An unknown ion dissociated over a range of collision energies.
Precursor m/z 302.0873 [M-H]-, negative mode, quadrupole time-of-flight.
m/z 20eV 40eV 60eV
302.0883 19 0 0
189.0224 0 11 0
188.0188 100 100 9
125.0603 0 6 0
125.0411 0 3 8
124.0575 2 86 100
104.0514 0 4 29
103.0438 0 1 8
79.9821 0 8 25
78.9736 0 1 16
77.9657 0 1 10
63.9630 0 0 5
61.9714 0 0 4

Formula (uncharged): C13H18FNO4S
Common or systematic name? 2-[(3-fluoro-5-methylbenzenesulfonamido)methyl]-3-methylbutanoic acid
Structure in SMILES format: Cc1cc(F)cc(S(=O)(=O)NCC(C(=O)O)C(C)C)c1
